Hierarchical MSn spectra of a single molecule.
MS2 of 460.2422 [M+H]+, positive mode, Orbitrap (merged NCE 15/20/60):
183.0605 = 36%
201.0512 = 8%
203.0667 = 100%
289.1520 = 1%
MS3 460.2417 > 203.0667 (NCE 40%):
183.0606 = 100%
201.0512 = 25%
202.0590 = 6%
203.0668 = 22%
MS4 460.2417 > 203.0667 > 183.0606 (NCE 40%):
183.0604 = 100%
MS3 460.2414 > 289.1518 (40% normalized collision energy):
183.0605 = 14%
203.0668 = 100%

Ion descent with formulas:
C25H32F2N3O3+ -(C12H23N3O3)-> C13H9F2+ -(FH)-> C13H8F+
C25H32F2N3O3+ -(C8H13NO3)-> C17H19F2N2+
Question: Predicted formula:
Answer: C25H31F2N3O3
Question: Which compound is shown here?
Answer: C25H31F2N3O3
Question: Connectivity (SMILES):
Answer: CCC(C)C(NC(=O)N1CCN(C(c2ccc(F)cc2)c2ccc(F)cc2)CC1)C(=O)OC
